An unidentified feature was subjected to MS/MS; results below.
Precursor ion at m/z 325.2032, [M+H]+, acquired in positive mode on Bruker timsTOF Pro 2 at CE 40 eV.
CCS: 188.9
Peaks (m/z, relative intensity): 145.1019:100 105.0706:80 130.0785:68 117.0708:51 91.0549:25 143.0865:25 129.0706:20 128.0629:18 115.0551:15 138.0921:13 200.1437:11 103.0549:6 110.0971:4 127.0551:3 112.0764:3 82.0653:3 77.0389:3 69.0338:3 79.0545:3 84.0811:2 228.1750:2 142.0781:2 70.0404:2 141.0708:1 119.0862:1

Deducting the [M+H]+ adduct from the precursor gives 325.2032 - 1.0073 = 324.1959 Da.
10 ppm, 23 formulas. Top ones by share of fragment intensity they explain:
C16H25FN4O2 -0.7 ppm, 96%
C17H29N2O2P -2.3 ppm, 95%
C19H24N4O +2.8 ppm, 97%
C12H21FN10 +7.6 ppm, 93%
C16H28N4OS -7.6 ppm, 96%
Tied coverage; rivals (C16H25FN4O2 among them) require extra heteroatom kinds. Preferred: C19H24N4O, +2.8 ppm, RDBE 10.
Fragment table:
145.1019 C11H13+, loss of C8H12N4O
143.0865 C11H11+, loss of C8H14N4O
130.0785 C10H10+, loss of C9H15N4O
129.0706 C10H9+, loss of C9H16N4O
128.0629 C10H8+, loss of C9H17N4O
117.0708 C9H9+, loss of C10H16N4O
115.0551 C9H7+, loss of C10H18N4O
105.0706 C8H9+, loss of C11H16N4O
91.0549 C7H7+, loss of C12H18N4O; benzyl/tropylium
Substructures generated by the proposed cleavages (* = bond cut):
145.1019 *C1CC(c2ccccc2C)C1
143.0865 *C1CC(c2ccccc2C)C1
130.0785 *c1ccccc1C1CC(*)C1
129.0706 *c1ccccc1C1CC(*)C1
Name: N-cyclopropyl-N-[3-(2-methylphenyl)cyclobutyl]-2-(1H-1,2,4-triazol-1-yl)propanamide; Formula: C19H24N4O; SMILES: c1ncnn1C(C)C(=O)N(C1CC1)C1CC(c2ccccc2C)C1
